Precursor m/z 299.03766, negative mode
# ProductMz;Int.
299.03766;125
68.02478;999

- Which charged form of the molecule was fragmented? [M-H]-
- Chemical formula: C11H13ClN4O2S
- Formula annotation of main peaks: 68.02478 C2H2N3-
- Elucidated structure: O=S(=O)(NCC(C)n1cncn1)c1ccc(Cl)cc1
- Instrument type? Orbitrap ID-X
- Collision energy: NCE 30
